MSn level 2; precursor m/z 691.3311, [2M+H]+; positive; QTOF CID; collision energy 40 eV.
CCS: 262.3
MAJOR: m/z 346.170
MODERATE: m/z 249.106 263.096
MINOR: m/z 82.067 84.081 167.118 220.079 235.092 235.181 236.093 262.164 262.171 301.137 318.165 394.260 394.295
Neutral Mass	345.1623
Formula	C17H23N5OS
Fragments	346.170 C17H24N5OS+; 263.096 C12H15N4OS+; 84.081 C5H10N+
Diagnostic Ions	84.081 = tetrahydropyridinium (piperidine type)
Smiles	Cc1c(C(=O)N2CCCC2c2ccsc2)nnn1C1CCNCC1
